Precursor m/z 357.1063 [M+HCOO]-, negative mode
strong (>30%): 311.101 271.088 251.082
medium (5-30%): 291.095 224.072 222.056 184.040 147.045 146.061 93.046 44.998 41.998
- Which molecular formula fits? C15H15F3N2O2
- Annotation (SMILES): N#CCCCNC(=O)C1Cc2ccccc2OC1C(F)(F)F
- Can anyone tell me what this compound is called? rac-(2R,3R)-N-(3-cyanopropyl)-2-(trifluoromethyl)-3,4-dihydro-2H-1-benzopyran-3-carboxamide
- Instrument: Orbitrap ID-X, MSn scans merged into one pseudo-MS2
- CE: merged NCE 15/20/40/60
